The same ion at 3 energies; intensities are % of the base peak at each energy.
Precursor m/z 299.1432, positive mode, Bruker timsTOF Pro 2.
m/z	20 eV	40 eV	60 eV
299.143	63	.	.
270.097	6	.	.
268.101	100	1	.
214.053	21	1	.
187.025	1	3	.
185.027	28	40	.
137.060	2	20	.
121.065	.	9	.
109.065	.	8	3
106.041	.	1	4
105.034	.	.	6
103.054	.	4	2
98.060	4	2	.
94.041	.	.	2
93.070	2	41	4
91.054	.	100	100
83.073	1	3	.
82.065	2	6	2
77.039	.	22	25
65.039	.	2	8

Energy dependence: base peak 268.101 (C13H18NO3S+) at low CE -> 91.054 (C7H7+) at high CE.
Adduct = [M+H]+
Fragments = 268.101 C13H18NO3S+; 214.053 C9H12NO3S+; 185.027 C8H9O3S+; 93.070 C7H9+; 91.054 C7H7+; 77.039 C6H5+
Formula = C14H22N2O3S
Smiles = CNC1CCCN(S(=O)(=O)c2cc(C)ccc2OC)C1
